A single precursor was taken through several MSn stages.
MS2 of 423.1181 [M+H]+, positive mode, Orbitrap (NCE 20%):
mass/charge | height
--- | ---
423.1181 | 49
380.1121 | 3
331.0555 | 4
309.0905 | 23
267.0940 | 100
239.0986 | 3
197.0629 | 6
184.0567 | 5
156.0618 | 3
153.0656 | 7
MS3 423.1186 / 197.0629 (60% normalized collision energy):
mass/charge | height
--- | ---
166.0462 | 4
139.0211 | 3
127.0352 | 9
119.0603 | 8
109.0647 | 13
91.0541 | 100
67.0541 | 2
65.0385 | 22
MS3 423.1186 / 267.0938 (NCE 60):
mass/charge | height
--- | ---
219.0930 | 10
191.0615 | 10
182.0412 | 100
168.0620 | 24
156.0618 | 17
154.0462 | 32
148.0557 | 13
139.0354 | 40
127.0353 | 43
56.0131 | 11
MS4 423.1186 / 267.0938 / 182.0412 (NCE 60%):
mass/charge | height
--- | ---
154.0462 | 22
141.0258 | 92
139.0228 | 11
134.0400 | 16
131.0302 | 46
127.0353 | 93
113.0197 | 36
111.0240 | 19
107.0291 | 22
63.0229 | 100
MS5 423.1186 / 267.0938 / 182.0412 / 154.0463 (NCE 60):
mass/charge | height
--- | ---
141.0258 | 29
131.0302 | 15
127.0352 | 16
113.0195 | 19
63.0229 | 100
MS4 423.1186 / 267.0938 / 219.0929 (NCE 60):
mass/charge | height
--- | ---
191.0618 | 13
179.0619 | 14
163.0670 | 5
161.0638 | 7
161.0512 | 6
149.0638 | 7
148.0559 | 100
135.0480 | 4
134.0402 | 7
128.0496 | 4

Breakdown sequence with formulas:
C20H21F2N2O4S+, minus C10H8F2N2O2 gives C10H13O2S+
C20H21F2N2O4S+, minus C7H8O2S gives C13H13F2N2O2+, minus C4H7NO gives C9H6F2NO+, minus CO gives C8H6F2N+
C20H21F2N2O4S+, minus C7H8O2S gives C13H13F2N2O2+, minus CHFO gives C12H12FN2O+
Which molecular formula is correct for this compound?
C20H20F2N2O4S
Any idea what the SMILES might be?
Cc1ccc(S(=O)(=O)CCCN2C(=O)NC(C)(c3ccc(F)cc3F)C2=O)cc1
